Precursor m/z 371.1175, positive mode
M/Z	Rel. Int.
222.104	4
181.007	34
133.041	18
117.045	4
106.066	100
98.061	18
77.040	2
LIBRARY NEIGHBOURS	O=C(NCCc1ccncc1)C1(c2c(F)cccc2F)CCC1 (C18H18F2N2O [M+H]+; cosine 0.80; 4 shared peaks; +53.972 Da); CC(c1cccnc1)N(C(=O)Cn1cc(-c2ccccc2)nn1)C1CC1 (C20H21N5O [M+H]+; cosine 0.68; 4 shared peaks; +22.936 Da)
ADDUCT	[M+H]+
FORMULA	C18H18N4O3S
FRAGMENTS	181.007 C7H5N2O2S+, 106.066 C7H8N+, 98.061 C5H8NO+
DIAGNOSTIC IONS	77.040 = phenyl
GROUPS	lactam; aniline nitrogen; sulfonamide; benzene ring; pyridine
SMILES	O=C1CCCN1Cc1ccc(NS(=O)(=O)c2c[nH]c3ncccc23)cc1
INSTRUMENT	Bruker timsTOF Pro 2
COLLISION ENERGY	40 eV
CCS	177.7
